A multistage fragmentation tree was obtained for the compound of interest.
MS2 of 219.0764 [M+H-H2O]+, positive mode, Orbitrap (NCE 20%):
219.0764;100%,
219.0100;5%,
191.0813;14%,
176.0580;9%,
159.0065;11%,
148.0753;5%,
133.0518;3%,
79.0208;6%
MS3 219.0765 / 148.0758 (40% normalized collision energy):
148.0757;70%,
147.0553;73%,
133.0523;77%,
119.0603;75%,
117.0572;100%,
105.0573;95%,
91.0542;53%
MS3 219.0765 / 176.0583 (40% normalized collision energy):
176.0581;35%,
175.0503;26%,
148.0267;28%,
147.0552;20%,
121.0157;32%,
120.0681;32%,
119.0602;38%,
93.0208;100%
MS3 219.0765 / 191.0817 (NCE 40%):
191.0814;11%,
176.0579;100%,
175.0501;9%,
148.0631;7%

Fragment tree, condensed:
C11H11N2O3+, minus C2HNO2 gives C9H10NO+
C11H11N2O3+, minus C2H3O gives C9H8N2O2+
C11H11N2O3+, minus CO gives C10H11N2O2+
1. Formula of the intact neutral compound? C11H12N2O4
2. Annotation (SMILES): C1CN(c2cc(C(=O)O)ccc2OC)C(=O)N1
